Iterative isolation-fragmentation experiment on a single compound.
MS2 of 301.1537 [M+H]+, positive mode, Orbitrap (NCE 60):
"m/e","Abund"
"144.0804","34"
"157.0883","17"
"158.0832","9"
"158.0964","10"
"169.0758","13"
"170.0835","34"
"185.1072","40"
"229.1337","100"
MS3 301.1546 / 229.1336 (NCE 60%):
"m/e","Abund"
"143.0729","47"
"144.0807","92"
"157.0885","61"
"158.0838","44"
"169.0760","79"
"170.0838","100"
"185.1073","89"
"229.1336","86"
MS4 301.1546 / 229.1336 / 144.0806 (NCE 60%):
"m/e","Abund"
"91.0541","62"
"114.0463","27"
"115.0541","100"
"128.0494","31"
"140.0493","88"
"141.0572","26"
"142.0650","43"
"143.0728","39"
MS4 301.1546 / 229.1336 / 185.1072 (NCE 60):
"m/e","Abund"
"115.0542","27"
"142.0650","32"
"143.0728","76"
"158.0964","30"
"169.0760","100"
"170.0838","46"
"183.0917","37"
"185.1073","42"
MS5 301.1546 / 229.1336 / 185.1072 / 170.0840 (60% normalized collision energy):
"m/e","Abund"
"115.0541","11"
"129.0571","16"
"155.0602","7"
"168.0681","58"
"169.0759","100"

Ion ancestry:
C17H21N2O3+, minus C3H4O2 gives C14H17N2O+, minus C4H7NO gives C10H10N+
C17H21N2O3+, minus C3H4O2 gives C14H17N2O+, minus C2H4O gives C12H13N2+, minus CH3 gives C11H10N2+
{"formula": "C17H20N2O3", "smiles": "CCOC(=O)c1cnc2ccc(C)cc2c1N1CCOCC1"}
